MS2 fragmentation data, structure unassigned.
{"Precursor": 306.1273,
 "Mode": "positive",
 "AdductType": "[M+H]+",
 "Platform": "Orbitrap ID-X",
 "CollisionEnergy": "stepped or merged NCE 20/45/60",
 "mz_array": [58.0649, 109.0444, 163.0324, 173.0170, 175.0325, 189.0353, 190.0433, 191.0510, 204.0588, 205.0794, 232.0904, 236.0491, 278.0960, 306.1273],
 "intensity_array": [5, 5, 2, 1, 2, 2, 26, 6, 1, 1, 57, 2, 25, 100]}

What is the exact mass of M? 305.1198
Parent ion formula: C15H20N3O2S+
Can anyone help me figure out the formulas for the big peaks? 278.0960 C13H16N3O2S+; 232.0904 C12H14N3S+; 191.0510 C9H9N3S+; 190.0433 C9H8N3S+; 58.0649 C3H8N+
Fragment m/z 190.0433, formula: C9H8N3S+
Neutral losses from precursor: C2H4 (ethylene) to 278.0960
What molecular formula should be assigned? C15H19N3O2S
IHD? 8
Groups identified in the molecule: ester; thiophene; pyrimidine
Structure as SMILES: CCCNc1ncnc2sc3c(c12)C(C(=O)OCC)CC3
